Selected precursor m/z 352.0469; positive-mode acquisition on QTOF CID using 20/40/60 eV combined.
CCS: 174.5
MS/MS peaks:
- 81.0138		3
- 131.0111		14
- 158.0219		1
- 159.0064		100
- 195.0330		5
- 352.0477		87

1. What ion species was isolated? [M+H]+
2. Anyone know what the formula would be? C16H9ClF3N3O
3. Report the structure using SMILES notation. O=C(Nc1ccnn1-c1cccc(Cl)c1)c1c(F)cc(F)cc1F
